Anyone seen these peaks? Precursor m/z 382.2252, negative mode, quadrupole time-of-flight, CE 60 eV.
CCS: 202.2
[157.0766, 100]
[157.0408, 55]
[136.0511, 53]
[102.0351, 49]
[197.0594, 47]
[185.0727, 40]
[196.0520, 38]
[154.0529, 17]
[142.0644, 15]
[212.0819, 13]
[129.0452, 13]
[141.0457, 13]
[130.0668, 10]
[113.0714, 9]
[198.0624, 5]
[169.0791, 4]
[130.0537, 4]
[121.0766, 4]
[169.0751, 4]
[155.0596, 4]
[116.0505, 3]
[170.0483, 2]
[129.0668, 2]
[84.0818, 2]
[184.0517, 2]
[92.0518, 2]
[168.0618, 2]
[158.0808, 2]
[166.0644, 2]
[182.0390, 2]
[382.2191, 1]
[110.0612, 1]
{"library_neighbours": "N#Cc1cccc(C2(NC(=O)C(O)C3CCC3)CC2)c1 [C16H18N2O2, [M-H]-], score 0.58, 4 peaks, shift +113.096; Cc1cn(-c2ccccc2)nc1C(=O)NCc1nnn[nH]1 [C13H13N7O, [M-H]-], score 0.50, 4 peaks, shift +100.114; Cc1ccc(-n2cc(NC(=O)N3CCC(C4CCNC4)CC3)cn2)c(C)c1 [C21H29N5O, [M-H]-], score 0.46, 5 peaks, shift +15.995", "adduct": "[M-H]-", "neutral_mass": "383.2321", "candidate_formulas": "C21H29N5O2 (+0.9 ppm), C18H33ClF3N3 (+2.5 ppm), C13H33N7O4S (+2.6 ppm), C16H35FN3O4P (-6.4 ppm), C15H34ClN5O4 (+6.6 ppm); 34 CHNOPSFCl formulas within 10 ppm", "formula": "C21H29N5O2", "fragments": "185.0727 C11H9N2O-; 157.0766 C10H9N2-; 136.0511 C6H6N3O-", "groups": "tertiary amine; urea; benzene ring; piperazine; pyrazole", "smiles": "c1ccccc1-n1ncc(NC(=O)N2CCN(CC)C3(CCOC3)C2)c1CC", "name": "6-ethyl-N-(5-ethyl-1-phenyl-1H-pyrazol-4-yl)-2-oxa-6,9-diazaspiro[4.5]decane-9-carboxamide"}
